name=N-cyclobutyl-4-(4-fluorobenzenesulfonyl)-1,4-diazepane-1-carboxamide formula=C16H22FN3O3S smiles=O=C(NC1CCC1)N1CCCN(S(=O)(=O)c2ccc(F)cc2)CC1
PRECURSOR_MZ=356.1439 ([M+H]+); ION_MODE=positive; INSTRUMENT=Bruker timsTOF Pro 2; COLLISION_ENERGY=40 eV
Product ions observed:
Faint [below 5%]: 69.057,126.079,188.018,257.039
Moderate [5-30%]: 68.049,70.065,85.076,95.029,158.992,202.034,216.049,231.060,261.090
Intense [above 30% of base peak]: 99.092,259.092
